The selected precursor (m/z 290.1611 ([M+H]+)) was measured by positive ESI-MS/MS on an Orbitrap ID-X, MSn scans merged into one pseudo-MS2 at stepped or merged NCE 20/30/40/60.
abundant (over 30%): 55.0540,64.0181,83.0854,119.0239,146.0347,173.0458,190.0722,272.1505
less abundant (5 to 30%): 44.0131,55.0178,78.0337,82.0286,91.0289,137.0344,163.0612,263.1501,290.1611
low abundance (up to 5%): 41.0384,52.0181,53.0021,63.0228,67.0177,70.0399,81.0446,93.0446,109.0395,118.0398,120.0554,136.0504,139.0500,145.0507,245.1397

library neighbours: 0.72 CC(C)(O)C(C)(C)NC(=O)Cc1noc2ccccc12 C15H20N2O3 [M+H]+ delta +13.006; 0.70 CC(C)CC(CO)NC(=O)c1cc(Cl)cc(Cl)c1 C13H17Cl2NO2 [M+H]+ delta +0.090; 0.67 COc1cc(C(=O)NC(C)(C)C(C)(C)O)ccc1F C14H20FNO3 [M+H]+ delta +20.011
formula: C14H19N5O2
smiles: CC(C)(NC(=O)c1ccc(-n2cncn2)nc1)C(C)(C)O
